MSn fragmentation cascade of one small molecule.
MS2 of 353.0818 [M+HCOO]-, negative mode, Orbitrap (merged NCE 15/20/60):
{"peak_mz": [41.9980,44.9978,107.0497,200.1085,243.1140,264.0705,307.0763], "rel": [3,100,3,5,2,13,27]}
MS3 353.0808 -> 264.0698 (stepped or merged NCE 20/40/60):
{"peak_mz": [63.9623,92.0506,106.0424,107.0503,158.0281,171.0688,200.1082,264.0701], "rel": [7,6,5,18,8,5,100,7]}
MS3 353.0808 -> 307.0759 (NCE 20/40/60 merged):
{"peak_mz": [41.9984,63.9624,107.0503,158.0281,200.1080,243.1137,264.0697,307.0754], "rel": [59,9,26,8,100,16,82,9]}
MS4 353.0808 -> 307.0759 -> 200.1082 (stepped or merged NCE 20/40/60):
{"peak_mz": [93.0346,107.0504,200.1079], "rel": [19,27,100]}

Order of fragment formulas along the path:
C15H17N2O6S- -(C2H3NO3)-> C13H14NO3S-
C15H17N2O6S- -(CH2O2)-> C14H15N2O4S- -(CHNO3S)-> C13H14NO-
Which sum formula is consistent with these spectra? C14H16N2O4S
Structure, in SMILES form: CN1C(=O)NC2c3ccccc3OC13CCCS(=O)(=O)C23
